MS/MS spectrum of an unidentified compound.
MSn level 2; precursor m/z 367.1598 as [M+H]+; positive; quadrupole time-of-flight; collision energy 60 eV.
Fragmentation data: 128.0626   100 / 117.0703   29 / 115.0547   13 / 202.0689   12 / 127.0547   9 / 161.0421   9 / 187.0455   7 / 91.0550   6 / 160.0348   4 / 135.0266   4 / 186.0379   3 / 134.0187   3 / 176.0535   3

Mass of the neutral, [M+H]+ basis: 367.1598 - 1.0073 = 366.1525 Da
formula_candidates=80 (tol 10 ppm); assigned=C20H22N4OS; error=+3.0 ppm; rdbe=12
Candidate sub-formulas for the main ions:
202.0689 C12H12NS+, loss of C8H11N3O
187.0455 C11H9NS+, loss of C9H14N3O
186.0379 C11H8NS+, loss of C9H15N3O
91.0550 C7H7+, loss of C13H16N4OS; benzyl/tropylium
Here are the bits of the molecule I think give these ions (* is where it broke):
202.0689 *C(C)c1ccc(-c2csc(C)n2)cc1
Structure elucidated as C#CCCC1(CCC(=O)NC(C)c2ccc(-c3csc(C)n3)cc2)N=N1; its formula is C20H22N4OS.
